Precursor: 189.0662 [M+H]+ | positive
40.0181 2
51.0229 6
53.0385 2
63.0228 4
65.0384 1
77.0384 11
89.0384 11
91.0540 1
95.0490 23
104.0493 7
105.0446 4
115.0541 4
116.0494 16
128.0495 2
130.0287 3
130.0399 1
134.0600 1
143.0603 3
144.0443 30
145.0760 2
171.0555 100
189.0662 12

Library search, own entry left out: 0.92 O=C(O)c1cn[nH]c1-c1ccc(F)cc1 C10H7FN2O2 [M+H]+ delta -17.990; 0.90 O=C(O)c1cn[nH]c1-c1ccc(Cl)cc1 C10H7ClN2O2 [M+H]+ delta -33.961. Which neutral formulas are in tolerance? C10H8N2O2 (+1.8 ppm), C5H11F3N2S (-3.1 ppm), C7H9FN2O3 (-4.2 ppm). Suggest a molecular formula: C10H8N2O2. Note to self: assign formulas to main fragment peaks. 171.0555 C10H7N2O+, 77.0384 C6H5+. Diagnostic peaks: 77.0384 = phenyl. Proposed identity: 3-phenyl-1H-pyrazole-4-carboxylic acid. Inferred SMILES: O=C(O)c1cn[nH]c1-c1ccccc1. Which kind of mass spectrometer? Orbitrap ID-X, MSn scans merged into one pseudo-MS2. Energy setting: merged NCE 20/30/40/60.
